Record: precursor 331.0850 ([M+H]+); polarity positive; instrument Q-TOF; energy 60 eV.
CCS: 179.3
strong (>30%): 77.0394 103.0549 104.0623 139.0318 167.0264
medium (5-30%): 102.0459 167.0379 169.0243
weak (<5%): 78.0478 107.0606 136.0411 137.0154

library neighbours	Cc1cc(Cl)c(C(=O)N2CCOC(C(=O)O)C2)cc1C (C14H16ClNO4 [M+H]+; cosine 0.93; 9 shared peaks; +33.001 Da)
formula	C17H15ClN2O3
diagnostic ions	77.0394 = phenyl
rdbe	11
smiles	Cc1cc(Cl)c(C(=O)Nc2ccc3c(c2)OCC(=O)N3)cc1C
